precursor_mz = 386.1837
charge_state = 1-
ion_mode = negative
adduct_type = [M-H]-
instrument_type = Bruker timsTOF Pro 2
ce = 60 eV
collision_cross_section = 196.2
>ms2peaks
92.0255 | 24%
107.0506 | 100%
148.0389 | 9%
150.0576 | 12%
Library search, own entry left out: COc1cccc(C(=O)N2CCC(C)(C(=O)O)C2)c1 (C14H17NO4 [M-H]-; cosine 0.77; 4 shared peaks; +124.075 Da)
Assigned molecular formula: C19H25N5O4
What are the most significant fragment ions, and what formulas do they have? 150.0576 C8H8NO2-; 148.0389 C8H6NO2-; 107.0506 C7H7O-; 92.0255 C4H2N3-
Chemical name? 3-methoxy-N-{2-[({1-[(oxolan-2-yl)methyl]-1H-pyrazol-4-yl}carbamoyl)amino]ethyl}benzamide
Translate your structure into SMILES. COc1cccc(C(=O)NCCNC(=O)Nc2cnn(CC3CCCO3)c2)c1
